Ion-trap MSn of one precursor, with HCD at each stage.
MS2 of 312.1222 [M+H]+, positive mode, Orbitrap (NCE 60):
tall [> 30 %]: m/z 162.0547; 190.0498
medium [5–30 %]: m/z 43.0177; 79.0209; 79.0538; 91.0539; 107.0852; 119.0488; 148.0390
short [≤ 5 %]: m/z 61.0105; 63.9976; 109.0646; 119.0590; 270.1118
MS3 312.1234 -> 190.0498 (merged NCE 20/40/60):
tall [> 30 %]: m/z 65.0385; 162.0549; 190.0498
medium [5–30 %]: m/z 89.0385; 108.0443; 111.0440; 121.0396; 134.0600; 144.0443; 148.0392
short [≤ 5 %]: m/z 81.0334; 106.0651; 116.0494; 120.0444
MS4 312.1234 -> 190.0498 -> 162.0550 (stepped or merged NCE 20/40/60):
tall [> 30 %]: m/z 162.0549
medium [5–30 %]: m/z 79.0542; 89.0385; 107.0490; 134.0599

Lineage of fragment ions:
C18H18NO4+ -(C8H10O)-> C10H8NO3+ -(CO)-> C9H8NO2+
What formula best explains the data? C18H17NO4
Predicted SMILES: CC(=O)Oc1ccc(N2C(=O)C3C4C=CC(CC4)C3C2=O)cc1
